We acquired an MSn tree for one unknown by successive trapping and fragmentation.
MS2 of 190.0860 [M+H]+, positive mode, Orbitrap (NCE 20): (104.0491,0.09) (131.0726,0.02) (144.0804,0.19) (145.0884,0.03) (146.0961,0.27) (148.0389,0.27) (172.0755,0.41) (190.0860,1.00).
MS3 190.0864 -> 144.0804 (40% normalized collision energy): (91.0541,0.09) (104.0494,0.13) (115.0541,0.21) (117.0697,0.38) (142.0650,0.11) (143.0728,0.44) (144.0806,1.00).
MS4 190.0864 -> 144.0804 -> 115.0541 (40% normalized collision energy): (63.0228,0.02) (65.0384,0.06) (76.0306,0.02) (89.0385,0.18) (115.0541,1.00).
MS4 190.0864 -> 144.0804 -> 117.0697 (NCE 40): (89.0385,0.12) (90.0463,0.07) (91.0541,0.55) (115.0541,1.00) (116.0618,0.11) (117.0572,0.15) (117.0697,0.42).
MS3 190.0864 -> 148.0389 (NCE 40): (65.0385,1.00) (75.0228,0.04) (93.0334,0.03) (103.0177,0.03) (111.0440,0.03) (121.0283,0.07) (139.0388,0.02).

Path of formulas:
C11H12NO2+ -(CH2O2)-> C10H10N+ -(CH3N)-> C9H7+
C11H12NO2+ -(CH2O2)-> C10H10N+ -(CHN)-> C9H9+
C11H12NO2+ -(C3H6)-> C8H6NO2+
FORMULA: C11H11NO2
SMILES: O=C(O)c1ccc(N2CC=CC2)cc1
